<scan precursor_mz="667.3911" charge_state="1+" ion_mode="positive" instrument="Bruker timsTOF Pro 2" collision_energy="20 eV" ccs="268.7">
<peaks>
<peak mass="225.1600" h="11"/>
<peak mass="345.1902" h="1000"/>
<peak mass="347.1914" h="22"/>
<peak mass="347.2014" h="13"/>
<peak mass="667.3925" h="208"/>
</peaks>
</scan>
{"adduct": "[2M+Na]+", "neutral_mass": "322.2005", "formula": "C16H26N4O3", "fragments": "345.1902 C16H26N4NaO3+", "groups": "amide; tertiary amine; piperazine", "smiles": "CCc1nc(CN2CCN(C(=O)C3CCCOC3C)CC2)no1"}
